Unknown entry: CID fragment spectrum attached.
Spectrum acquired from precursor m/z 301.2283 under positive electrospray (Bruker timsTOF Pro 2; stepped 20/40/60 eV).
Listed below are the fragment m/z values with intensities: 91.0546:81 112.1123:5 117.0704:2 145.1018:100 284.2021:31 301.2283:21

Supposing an [M+H]+ ion, M works out to 301.2283 - 1.0073 = 300.2210 Da.
Considering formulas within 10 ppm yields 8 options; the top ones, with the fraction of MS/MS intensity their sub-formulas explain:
C16H29FN2O2 -0.9 ppm, 16%
C19H28N2O +2.9 ppm, 100%
C14H28F4N2 +7.2 ppm, 14%
C12H25FN8 +8.0 ppm, 53%
Final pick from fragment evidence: C19H28N2O, at +2.9 ppm, RDBE 7.
Reading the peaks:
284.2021 C19H26NO+, loss of ammonia (H3N)
145.1018 C11H13+, loss of C8H16N2O
112.1123 C7H14N+, loss of C12H15NO
91.0546 C7H7+, loss of C12H22N2O
Substructures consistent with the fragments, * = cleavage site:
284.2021 *C1CCN(C(=O)C2(c3ccccc3)CCCC2)CC1(C)C
145.1018 *C1(c2ccccc2)CCCC1
Formula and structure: C19H28N2O; CC1(C)CN(C(=O)C2(c3ccccc3)CCCC2)CCC1N
